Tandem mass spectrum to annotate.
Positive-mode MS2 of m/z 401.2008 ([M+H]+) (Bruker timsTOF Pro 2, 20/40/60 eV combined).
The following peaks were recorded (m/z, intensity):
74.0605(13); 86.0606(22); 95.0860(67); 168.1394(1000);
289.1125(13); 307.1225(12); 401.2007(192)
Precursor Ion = C21H29N4O2S+
Fragments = 168.1394 C10H18NO+; 95.0860 C7H11+
Formula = C21H28N4O2S
Rdbe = 10
Groups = amide, tertiary amine, benzene ring, morpholine
Name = N-[(4-methylphenyl)methyl]-5-({1-oxa-4-azaspiro[5.5]undecan-4-yl}methyl)-1,3,4-thiadiazole-2-carboxamide
Smiles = Cc1ccc(CNC(=O)c2nnc(CN3CCOC4(CCCCC4)C3)s2)cc1
